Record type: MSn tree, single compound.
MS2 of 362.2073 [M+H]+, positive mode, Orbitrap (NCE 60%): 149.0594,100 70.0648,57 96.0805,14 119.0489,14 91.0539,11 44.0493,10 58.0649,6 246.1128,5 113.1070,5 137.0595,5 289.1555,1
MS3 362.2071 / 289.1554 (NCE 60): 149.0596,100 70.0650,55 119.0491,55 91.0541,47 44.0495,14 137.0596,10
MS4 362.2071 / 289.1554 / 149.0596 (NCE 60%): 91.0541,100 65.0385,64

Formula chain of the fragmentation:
C19H28N3O4+, minus C3H7NO gives C16H21N2O3+, minus C7H12N2O gives C9H9O2+
What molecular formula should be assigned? C19H27N3O4
What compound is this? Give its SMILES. CC(C(=O)NC1CCN(CC(=O)N(C)C)CC1)c1ccc2c(c1)OCO2
